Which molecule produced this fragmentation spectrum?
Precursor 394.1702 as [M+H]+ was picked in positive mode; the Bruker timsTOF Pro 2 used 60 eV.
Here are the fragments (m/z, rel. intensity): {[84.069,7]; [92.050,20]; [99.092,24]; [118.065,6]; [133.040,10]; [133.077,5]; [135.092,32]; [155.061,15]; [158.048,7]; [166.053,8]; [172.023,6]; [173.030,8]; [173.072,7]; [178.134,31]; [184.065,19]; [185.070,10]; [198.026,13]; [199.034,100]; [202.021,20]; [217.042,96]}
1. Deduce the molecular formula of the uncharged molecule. C21H23N5OS
2. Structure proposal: Cc1ccc(-c2ncccc2NC(=O)N2CCN(Cc3ccccn3)CC2)s1
